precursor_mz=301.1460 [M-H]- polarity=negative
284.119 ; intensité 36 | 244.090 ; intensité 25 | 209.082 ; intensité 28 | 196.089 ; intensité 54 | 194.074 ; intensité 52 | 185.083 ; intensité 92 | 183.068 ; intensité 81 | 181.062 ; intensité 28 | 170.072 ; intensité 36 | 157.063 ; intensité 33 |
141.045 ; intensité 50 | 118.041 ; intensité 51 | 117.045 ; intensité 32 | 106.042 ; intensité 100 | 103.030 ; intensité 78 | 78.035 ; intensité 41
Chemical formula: C19H18N4. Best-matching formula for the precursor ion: C19H17N4-. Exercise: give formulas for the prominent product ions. 185.083 C10H9N4-, 183.068 C10H7N4-, 106.042 C5H4N3-. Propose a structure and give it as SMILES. Cc1cc(NC2CC2c2ccccc2)nc(-c2ccncc2)n1. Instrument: Bruker timsTOF Pro 2. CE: 60 eV. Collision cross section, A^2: 176.6.
